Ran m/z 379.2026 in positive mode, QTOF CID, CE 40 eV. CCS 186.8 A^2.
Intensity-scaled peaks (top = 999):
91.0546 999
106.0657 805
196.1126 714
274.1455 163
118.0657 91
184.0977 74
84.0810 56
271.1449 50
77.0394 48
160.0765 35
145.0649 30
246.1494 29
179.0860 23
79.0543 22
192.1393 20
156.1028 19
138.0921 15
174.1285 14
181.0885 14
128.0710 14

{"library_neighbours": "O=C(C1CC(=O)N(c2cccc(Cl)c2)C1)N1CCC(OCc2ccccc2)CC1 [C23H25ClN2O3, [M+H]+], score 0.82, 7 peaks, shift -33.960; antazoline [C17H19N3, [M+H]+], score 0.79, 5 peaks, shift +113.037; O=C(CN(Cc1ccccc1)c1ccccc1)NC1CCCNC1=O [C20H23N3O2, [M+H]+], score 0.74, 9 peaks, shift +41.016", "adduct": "[M+H]+", "candidate_formulas": "C23H26N2O3 (+2.6 ppm), C10H28F2N8O3S (-5.3 ppm), C23H29ClF2 (+7.2 ppm), C16H31FN4OS2 (+7.9 ppm), C16H31N2O6P (+8.9 ppm); 59 CHNOPSFCl formulas within 10 ppm", "formula": "C23H26N2O3", "precursor_ion": "C23H27N2O3+", "smiles": "O=C(C1CC(=O)N(c2ccccc2)C1)N1CCC(OCc2ccccc2)CC1"}
